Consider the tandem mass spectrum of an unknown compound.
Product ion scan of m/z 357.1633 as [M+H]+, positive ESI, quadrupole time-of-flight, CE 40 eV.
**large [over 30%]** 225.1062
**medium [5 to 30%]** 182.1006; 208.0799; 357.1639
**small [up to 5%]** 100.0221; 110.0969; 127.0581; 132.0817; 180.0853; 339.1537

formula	C20H24N2O2S
groups	amide; alcohol; benzene ring; thiazole
smiles	Cc1nc(C2CCCCC2)sc1C(=O)NC1c2ccccc2CC1O
